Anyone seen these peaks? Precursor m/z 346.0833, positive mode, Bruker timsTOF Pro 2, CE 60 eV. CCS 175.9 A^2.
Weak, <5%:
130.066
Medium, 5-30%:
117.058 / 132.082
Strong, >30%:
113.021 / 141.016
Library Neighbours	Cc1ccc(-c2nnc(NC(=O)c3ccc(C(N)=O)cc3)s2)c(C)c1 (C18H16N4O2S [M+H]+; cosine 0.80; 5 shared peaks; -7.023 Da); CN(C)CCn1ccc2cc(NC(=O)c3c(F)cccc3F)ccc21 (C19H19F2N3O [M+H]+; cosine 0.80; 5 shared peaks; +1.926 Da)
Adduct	[M+H]+
Formula	C17H13F2N3OS
Precursor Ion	C17H14F2N3OS+
Groups	amide; benzene ring; aryl fluoride
Smiles	Cc1ccc(-c2nnc(NC(=O)c3ccc(F)cc3F)s2)c(C)c1
